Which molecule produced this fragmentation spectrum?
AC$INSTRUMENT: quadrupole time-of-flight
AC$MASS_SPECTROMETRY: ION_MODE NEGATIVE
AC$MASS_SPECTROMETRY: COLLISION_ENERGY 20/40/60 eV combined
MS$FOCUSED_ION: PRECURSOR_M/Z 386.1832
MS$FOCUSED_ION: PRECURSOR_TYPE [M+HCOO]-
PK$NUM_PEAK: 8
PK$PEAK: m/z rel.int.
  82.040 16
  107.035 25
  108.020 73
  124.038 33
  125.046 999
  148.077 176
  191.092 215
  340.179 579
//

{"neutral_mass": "341.1852", "neutral_losses": "CH2O2 (formic acid from the adduct) to 340.179", "formula": "C18H23N5O2", "smiles": "CCc1ccccc1C(=O)N1CCC(n2cnc(C(N)=O)c2N)CC1"}
